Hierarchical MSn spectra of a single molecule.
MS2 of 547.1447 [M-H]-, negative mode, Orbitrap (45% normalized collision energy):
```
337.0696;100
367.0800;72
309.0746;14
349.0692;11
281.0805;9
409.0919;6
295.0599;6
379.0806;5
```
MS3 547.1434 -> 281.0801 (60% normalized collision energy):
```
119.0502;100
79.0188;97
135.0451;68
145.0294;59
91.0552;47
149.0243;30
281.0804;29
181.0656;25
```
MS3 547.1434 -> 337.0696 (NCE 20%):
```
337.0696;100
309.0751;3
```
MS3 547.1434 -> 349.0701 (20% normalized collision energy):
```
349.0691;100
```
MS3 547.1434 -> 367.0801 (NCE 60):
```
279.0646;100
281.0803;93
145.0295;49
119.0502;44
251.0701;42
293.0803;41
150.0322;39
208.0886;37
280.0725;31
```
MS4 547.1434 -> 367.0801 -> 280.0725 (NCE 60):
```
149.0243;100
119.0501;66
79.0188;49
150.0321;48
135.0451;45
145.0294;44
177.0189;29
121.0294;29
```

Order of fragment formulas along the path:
C26H27O13- -(C9H14O9)-> C17H13O4-
C26H27O13- -(C7H14O7)-> C19H13O6-
C26H27O13- -(C6H14O7)-> C20H13O6-
C26H27O13- -(C6H12O6)-> C20H15O7- -(C3H3O3)-> C17H12O4-
{"formula": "C26H28O13", "class": "Phenylpropanoids and polyketides > Flavonoids > Flavonoid glycosides", "name": "Chrysin 6-C-glucoside 8-C-arabinoside", "smiles": "O=c1cc(-c2ccccc2)oc2c(C3OCC(O)C(O)C3O)c(O)c(C3OC(CO)C(O)C(O)C3O)c(O)c12", "main_family": "Lamiaceae"}
